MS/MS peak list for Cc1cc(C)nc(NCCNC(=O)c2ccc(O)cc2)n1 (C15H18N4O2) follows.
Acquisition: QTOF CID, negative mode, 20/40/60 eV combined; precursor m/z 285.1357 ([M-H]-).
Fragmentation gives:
- strong [30-100%]: 285.1363 [C15H17N4O2-], 93.0352 [C6H5O-]
- medium [5-30%]: 118.0301 [C7H4NO-], 122.0724 [C6H8N3-], 165.1135 [C8H13N4-], 92.0269
- weak [0-5%]: 132.0456 [C8H6NO-], 162.0568 [C9H8NO2-], 148.0410 [C8H6NO2-]
